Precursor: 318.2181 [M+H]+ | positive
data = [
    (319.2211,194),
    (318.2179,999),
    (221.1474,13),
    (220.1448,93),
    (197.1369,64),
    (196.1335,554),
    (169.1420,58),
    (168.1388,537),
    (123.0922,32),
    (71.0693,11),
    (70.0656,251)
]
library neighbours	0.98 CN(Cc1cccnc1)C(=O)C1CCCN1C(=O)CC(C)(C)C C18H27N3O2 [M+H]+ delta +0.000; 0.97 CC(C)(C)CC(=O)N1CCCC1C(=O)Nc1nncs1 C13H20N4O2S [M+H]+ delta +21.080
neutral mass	317.2103
formula	C18H27N3O2
fragments	196.1335 C11H18NO2+, 168.1388 C10H18NO+, 70.0656 C4H8N+
diagnostic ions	70.0656 = pyrrolinium (proline/pyrrolidine immonium)
smiles	CCc1cccnc1NC(=O)C1CCCN1C(=O)CC(C)(C)C
name	1-(3,3-dimethylbutanoyl)-N-(3-ethylpyridin-2-yl)pyrrolidine-2-carboxamide
instrument	Bruker timsTOF Pro 2
collision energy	20 eV
ccs	177.7
